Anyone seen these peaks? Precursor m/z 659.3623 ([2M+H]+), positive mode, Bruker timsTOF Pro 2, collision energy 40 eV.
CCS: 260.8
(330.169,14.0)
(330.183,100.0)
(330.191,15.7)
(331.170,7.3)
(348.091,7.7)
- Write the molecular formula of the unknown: C15H27N3O3S
- Major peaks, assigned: 330.183 C15H28N3O3S+
